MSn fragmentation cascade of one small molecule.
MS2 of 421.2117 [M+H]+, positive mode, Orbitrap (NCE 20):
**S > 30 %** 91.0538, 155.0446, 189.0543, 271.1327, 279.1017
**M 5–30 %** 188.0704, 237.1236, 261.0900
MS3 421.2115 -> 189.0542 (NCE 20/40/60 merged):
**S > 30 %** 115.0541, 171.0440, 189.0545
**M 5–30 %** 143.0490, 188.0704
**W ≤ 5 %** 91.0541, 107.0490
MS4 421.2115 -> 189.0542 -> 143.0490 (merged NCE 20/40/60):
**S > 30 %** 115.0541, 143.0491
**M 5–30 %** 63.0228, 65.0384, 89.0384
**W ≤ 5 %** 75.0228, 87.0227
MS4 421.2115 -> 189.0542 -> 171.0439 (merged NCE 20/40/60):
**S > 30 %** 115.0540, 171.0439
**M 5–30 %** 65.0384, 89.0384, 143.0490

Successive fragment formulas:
C25H29N2O4+ -(C14H20N2O)-> C11H9O3+ -(CH2O2)-> C10H7O+
C25H29N2O4+ -(C14H20N2O)-> C11H9O3+ -(H2O)-> C11H7O2+
{"formula": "C25H28N2O4", "smiles": "CC1=C(C(=O)OC2CCCC2C)C(c2ccccc2OCc2ccccc2)NC(=O)N1"}
